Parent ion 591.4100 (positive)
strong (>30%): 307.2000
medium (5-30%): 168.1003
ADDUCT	[2M+Na]+
FORMULA	C15H28N2O3
NAME	N-cycloheptyl-4-(2-hydroxyethoxy)piperidine-1-carboxamide
SMILES	C(CO)OC1CCN(C(=O)NC2CCCCCC2)CC1
INSTRUMENT	Bruker timsTOF Pro 2
COLLISION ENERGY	60 eV
CCS	241.9
